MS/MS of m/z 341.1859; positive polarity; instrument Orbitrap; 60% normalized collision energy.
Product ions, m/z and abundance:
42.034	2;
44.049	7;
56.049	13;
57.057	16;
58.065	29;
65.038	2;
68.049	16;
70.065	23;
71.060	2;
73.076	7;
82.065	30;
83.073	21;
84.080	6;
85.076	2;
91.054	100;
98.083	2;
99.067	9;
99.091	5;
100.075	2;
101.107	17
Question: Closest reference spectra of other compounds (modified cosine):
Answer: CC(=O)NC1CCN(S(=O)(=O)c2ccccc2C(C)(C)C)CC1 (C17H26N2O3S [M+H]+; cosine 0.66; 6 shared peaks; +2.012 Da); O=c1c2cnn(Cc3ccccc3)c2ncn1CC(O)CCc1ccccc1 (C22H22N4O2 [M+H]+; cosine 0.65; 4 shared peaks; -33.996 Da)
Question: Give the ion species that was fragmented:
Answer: [M+H]+
Question: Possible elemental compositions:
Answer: C20H24N2O3 (-0.2 ppm), C15H25ClN6O (+2.3 ppm), C15H24F4N2O2 (+3.6 ppm); 20 CHNOPSFCl formulas within 5 ppm
Question: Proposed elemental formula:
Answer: C20H24N2O3
Question: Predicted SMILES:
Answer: O=C(COc1ccc(OCc2ccccc2)cc1)N1CCCNCC1
